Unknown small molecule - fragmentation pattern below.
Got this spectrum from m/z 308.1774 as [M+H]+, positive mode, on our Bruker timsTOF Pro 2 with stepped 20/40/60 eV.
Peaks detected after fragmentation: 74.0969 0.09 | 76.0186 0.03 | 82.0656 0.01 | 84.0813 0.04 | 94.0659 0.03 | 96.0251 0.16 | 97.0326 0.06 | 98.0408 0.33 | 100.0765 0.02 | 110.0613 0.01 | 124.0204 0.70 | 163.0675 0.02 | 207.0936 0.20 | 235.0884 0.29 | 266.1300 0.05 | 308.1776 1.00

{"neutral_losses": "C3H6 (propene) to 266.1300", "formula": "C16H22FN3O2", "smiles": "CC(C)N(C)C(=O)C1CCCN(C(=O)c2ccncc2F)C1", "name": "1-(3-fluoropyridine-4-carbonyl)-N-methyl-N-(propan-2-yl)piperidine-3-carboxamide"}
